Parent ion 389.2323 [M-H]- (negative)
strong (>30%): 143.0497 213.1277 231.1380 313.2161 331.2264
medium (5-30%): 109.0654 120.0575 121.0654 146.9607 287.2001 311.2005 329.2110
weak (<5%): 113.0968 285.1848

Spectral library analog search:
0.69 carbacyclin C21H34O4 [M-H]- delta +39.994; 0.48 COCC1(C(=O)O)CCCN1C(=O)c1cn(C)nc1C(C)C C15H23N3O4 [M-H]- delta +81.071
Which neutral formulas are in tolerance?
C18H34F4O4 (+0.7 ppm), C23H34O5 (-2.7 ppm), C11H32ClFN10O2 (+3.5 ppm), C10H32FN10O3P (+3.9 ppm); 20 CHNOPSFCl formulas within 5 ppm
Deduce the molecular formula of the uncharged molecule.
C23H34O5
Unsaturation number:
7
Is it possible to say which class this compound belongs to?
Benzenoids > Benzene and substituted derivatives > Phenoxyacetic acid derivatives
Deduced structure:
C12Cc3cccc(OCC(=O)O)c3CC1CC(O)C2CCC(O)CCCCC
Record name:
Treprostinil
Instrument:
Orbitrap ID-X
Energy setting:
NCE 60%
